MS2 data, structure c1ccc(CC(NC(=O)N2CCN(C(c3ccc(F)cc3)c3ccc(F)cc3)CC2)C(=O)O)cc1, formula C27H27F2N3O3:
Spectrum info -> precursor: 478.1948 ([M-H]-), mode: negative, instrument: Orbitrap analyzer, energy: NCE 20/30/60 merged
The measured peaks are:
41.998 (6, CNO-), 91.054 (6), 147.044 (29), 190.050 (100)
